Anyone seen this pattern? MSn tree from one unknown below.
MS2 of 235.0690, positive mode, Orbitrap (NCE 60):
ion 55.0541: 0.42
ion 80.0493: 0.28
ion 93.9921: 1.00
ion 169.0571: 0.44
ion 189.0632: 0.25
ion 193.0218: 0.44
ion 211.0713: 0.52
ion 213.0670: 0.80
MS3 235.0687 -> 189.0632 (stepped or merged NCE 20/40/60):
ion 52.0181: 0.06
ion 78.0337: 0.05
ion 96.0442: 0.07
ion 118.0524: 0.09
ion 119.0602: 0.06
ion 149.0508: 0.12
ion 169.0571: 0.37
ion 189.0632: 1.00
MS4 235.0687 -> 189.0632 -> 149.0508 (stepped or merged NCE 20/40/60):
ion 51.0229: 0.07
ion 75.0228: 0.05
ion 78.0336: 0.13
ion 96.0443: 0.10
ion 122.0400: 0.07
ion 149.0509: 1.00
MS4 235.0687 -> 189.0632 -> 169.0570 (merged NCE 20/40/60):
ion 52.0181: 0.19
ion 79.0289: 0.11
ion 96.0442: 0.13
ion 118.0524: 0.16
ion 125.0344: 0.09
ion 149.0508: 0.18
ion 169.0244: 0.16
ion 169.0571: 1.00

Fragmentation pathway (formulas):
C9H10F3N2O2+ -(CH2O2)-> C8H8F3N2+ -(F2H2)-> C8H6FN2+
C9H10F3N2O2+ -(CH2O2)-> C8H8F3N2+ -(FH)-> C8H7F2N2+
1. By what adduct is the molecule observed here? [M+H]+
2. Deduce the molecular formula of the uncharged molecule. C9H9F3N2O2
3. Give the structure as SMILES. OC(=O)c1c(C(F)(F)F)nc2n1CCCC2
